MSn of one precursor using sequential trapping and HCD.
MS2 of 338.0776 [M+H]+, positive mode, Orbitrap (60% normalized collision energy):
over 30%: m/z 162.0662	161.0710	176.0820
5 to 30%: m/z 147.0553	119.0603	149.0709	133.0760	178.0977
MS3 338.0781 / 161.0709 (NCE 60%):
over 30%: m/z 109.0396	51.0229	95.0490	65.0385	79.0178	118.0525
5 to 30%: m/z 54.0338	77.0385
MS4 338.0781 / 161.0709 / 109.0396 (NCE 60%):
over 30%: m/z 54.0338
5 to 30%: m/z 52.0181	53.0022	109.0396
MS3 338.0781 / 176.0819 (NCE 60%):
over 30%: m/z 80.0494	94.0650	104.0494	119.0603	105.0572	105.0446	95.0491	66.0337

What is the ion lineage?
C12H15F3N3O3S+, minus C3H6F3NO2S gives C9H9N2O+, minus C4H4 gives C5H5N2O+
C12H15F3N3O3S+, minus C3H5F3O2S gives C9H10N3O+
{"formula": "C12H14F3N3O3S", "smiles": "Cn1nccc1-c1ccc(CNS(=O)(=O)CCC(F)(F)F)o1"}
